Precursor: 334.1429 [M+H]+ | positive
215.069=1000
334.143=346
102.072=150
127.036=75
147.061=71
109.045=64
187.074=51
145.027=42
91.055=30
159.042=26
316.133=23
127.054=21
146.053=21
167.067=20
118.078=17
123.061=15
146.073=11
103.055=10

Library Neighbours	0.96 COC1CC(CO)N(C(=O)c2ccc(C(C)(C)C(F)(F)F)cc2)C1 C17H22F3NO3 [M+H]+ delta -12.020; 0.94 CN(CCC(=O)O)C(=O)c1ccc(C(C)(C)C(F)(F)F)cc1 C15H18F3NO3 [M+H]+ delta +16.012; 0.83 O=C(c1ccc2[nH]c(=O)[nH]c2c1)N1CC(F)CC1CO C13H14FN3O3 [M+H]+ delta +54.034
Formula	C16H19F4NO2
Fragments	147.061 C10H8F+; 102.072 C5H9FN+
Rdbe	6
Smiles	OCC1CC(F)CN1C(=O)c1ccc(C(C)(C)C(F)(F)F)cc1
Instrument	Bruker timsTOF Pro 2
Collision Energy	20/40/60 eV combined
Ccs	175.4
